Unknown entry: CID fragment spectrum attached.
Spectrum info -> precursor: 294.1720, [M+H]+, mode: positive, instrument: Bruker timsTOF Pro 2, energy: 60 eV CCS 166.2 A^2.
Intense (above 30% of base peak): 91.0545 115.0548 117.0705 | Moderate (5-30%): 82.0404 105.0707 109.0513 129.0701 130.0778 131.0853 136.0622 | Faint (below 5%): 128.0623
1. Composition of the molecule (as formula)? C17H19N5
2. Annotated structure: c12nncn1ccnc2NC1c2ccccc2CCC1(C)C
